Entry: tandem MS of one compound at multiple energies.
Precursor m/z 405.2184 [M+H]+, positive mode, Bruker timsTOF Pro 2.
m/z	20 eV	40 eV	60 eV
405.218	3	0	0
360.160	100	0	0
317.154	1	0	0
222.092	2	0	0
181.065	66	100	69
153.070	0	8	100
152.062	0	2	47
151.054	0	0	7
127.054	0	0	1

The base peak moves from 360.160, C23H22NO3+, at the lowest energy to 153.070, C12H9+, at the highest.
fragments: 360.160 C23H22NO3+, 181.065 C13H9O+, 153.070 C12H9+, 152.062 C12H8+
formula: C25H28N2O3
smiles: COc1ccc(C(CNC(=O)c2ccc(-c3ccccc3)cc2)N(C)C)cc1OC
name: N-[2-(3,4-dimethoxyphenyl)-2-(dimethylamino)ethyl]-[1,1'-biphenyl]-4-carboxamide
